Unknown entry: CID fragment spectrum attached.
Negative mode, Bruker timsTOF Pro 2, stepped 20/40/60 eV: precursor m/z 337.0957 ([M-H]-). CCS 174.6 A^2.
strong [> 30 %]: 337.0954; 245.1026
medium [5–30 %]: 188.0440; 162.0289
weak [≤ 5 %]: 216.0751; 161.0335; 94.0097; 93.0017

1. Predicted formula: C12H17F3N4O2S
2. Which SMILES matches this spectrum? CCS(=O)(=O)N1CCC(Nc2ccc(C(F)(F)F)nn2)CC1
